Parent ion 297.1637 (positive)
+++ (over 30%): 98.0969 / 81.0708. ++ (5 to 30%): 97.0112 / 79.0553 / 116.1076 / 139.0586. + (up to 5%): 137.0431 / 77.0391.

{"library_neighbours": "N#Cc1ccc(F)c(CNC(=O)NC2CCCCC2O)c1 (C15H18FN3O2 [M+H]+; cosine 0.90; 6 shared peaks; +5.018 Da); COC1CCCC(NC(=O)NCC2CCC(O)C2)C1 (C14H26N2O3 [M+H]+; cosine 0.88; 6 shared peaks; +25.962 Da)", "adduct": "[M+H]+", "formula": "C15H24N2O2S", "groups": "alcohol; urea; thiophene", "smiles": "CC(CNC(=O)NC1CCCCC1O)Cc1cccs1", "instrument": "Bruker timsTOF Pro 2", "collision_energy": "40 eV", "ccs": "167.6"}
